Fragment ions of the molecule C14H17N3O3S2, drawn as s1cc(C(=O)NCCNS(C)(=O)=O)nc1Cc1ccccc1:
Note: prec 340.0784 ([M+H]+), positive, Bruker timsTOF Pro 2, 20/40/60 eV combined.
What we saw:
Big peaks [over 30%] | 91.055 [C7H7+],134.019,202.033 [C11H8NOS+],340.079 [C14H18N3O3S2+]
Mid-size peaks [5 to 30%] | 174.038 [C10H8NS+],244.091 [C13H14N3S+],245.075 [C13H13N2OS+],322.068 [C14H16N3O2S2+]
Ion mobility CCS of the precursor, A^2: 174.8
